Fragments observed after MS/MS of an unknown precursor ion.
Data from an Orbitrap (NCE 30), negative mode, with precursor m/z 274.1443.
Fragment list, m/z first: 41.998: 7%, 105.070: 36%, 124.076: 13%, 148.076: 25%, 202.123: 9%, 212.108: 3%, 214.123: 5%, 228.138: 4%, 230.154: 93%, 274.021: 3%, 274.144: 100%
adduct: [M-H]-
fragments: 230.154 C15H20NO-, 228.138 C15H18NO-, 214.123 C14H16NO-, 202.123 C13H16NO-, 148.076 C9H10NO-, 124.076 C7H10NO-, 105.070 C8H9-, 41.998 CNO-
neutral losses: CO2 (carbon dioxide) to 230.154; CH2O2 (formic acid (or H2O + CO)) to 228.138; C2H4O2 (acetic acid) to 214.123
formula: C16H21NO3
rdbe: 7
smiles: C1CC(CC(=O)O)CCN1C(=O)c1cccc(C)c1C
